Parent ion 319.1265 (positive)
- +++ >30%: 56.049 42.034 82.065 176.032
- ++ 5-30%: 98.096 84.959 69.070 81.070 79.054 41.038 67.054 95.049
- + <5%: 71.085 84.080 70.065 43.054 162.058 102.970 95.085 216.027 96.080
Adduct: [M+H]+
Neutral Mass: 318.1191
Formula: C14H17F3N2O3
Precursor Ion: C14H18F3N2O3+
Fragments: 176.032 C7H5F3NO+, 98.096 C6H12N+, 82.065 C5H8N+, 56.049 C3H6N+, 42.034 C2H4N+
Smiles: CC1(O)CCN(C(=O)Nc2ccc(OC(F)(F)F)cc2)CC1
Instrument: Orbitrap ID-X
Collision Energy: NCE 60%
